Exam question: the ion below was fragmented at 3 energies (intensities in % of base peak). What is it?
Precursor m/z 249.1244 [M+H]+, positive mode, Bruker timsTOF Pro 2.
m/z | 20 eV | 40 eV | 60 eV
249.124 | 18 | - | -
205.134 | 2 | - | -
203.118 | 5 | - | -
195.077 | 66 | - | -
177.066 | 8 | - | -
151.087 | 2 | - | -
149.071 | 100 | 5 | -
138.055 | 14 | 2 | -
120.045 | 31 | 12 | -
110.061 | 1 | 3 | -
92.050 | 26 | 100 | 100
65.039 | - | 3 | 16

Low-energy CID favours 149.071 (C8H9N2O+), whereas high-energy CID favours 92.050 (C6H6N+).
fragments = 195.077 C9H11N2O3+; 149.071 C8H9N2O+; 138.055 C7H8NO2+; 120.045 C7H6NO+; 92.050 C6H6N+; 65.039 C5H5+
formula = C13H16N2O3
smiles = Cc1cccc(C(=O)N(CC(=O)O)CC2CC2)n1
